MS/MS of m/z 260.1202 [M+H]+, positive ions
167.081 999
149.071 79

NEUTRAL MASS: 259.1121
CANDIDATE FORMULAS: C11H15F2N3O2 (-1.2 ppm), C12H19FNO2P (-3.2 ppm), C14H14FN3O (+3.2 ppm), C13H19ClFNO (-3.8 ppm); 6 CHNOPSFCl formulas within 5 ppm
FORMULA: C14H14FN3O
PRECURSOR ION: C14H15FN3O+
FRAGMENTS: 149.071 C8H9N2O+
SMILES: O=C(Nc1ccccc1F)c1cn2c(n1)CCCC2
INSTRUMENT: Orbitrap ID-X
COLLISION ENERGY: NCE 30
